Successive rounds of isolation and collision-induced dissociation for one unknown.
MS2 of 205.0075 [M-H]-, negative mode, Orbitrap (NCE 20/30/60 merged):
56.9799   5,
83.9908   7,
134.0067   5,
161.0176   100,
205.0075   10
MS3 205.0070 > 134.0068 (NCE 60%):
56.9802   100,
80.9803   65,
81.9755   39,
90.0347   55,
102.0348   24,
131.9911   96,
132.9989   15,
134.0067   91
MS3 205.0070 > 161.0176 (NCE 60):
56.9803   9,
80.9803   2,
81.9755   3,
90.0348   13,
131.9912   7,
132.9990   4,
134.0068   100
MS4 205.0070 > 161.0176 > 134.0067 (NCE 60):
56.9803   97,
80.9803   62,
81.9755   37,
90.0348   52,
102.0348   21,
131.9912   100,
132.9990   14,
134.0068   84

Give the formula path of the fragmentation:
C9H5N2O2S- -(CO2)-> C8H5N2S- -(CHN)-> C7H4NS-
Proposed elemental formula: C9H6N2O2S. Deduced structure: O=C(O)c1ccc(-c2cscn2)nc1.
